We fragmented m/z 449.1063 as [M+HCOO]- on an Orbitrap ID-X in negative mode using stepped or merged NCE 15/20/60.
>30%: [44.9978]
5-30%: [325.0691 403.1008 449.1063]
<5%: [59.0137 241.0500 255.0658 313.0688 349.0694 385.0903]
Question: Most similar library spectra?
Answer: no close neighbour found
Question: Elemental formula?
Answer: C21H21FO5S
Question: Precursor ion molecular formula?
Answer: C22H22FO7S-
Question: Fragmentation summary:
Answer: 403.1008 C21H20FO5S-
Question: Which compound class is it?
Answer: Organic oxygen compounds > Organooxygen compounds > Carbohydrates and carbohydrate conjugates
Question: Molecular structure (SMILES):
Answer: OCC1OC(c2ccc(F)c(Cc3cc4ccccc4s3)c2)C(O)C(O)C1O
Question: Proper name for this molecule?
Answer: Ipragliflozin
